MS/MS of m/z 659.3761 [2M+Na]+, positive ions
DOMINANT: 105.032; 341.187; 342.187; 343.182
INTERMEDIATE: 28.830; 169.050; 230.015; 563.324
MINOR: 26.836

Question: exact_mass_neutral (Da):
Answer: 318.1943
Question: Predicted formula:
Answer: C18H26N2O3
Question: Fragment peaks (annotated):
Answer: 105.032 C7H5O+
Question: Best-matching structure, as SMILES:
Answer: c1(C(=O)N2CC(C)OC3(CCOC(C)C3)C2)cccc(CC)n1
Question: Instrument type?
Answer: Bruker timsTOF Pro 2
Question: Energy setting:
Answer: 60 eV
Question: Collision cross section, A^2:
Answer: 257.6
